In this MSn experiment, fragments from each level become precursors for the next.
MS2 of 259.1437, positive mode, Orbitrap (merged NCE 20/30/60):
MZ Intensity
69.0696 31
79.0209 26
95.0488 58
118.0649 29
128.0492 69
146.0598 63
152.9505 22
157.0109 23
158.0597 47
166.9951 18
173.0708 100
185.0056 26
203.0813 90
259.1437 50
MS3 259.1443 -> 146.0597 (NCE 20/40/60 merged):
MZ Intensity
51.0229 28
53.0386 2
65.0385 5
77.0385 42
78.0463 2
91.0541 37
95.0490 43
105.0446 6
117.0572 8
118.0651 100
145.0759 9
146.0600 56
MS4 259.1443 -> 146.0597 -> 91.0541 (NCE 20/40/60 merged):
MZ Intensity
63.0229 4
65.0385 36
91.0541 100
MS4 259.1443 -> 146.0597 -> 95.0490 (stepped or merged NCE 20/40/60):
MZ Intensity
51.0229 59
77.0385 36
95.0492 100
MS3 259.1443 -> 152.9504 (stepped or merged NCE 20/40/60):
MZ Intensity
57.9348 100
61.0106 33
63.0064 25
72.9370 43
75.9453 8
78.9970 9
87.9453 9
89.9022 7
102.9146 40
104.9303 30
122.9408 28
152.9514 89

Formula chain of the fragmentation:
C15H19N2O2+ -(C6H11NO)-> C9H8NO+ -(C2HNO)-> C7H7+
C15H19N2O2+ -(C6H11NO)-> C9H8NO+ -(C3HN)-> C6H7O+
Adduct: [M+H]+
Formula: C15H18N2O2
Smiles: N(CCC(=C)C)C(=O)C1CC(c2ccccc2)=NO1
